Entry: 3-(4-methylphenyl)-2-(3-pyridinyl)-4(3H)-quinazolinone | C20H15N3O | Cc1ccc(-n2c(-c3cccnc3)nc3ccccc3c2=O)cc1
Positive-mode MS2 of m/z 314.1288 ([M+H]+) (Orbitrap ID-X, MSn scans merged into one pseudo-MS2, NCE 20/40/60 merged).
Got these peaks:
{[51.023,22] / [65.038,405] / [91.054,678] C7H7+ / [105.045,48] / [109.065,69] / [119.060,89] C7H7N2+ / [195.092,999] C13H11N2+ / [314.129,892] C20H16N3O+}
